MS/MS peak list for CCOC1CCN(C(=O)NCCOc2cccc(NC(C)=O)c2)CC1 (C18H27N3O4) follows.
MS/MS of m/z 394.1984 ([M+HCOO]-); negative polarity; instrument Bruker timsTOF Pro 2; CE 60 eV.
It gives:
MZ	abundance %	label
67.0185	2	C4H3O-
108.0449	100	C6H6NO-
134.0249	58	C7H4NO2-
134.0609	2	C8H8NO-
149.0476	8
150.0557	35	C8H8NO2-
219.0763	6	C11H11N2O3-
Collision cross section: 195.8
